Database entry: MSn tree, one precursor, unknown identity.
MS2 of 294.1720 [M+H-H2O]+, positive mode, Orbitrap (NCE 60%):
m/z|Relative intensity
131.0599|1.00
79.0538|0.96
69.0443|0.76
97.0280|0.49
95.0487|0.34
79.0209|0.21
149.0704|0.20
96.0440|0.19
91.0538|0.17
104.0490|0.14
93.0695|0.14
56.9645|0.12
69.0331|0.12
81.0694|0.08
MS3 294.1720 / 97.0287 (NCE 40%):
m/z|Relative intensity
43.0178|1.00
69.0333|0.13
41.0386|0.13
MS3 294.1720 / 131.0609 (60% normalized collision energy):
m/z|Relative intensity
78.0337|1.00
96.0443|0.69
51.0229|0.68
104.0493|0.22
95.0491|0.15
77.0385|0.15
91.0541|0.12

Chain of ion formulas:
C17H20N5+, minus C9H13N3 gives C8H7N2+
Anyone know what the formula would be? C17H21N5O
Elucidated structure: OC1CC(Cn2cccn2)CC1NCc1cc2ccccn2n1
